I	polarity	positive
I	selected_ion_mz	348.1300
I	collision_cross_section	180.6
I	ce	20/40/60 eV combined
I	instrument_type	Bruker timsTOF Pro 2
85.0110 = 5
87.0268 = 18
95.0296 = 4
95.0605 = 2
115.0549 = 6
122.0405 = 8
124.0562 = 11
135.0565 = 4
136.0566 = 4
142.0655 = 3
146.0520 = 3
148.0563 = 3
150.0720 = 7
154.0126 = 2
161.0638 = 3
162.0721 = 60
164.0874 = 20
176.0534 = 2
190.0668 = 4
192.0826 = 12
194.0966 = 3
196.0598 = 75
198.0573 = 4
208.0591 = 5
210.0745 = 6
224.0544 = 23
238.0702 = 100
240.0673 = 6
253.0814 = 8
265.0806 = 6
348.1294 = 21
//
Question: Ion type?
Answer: [M+H]+
Question: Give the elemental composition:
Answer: C16H18FN5OS
Question: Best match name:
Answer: 3-{[(1-cyclopropyl-1H-1,2,3,4-tetrazol-5-yl)methyl]sulfanyl}-1-(3-fluorophenyl)piperidin-2-one
Question: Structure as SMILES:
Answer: c1(CSC2CCCN(c3cccc(F)c3)C2=O)nnnn1C1CC1
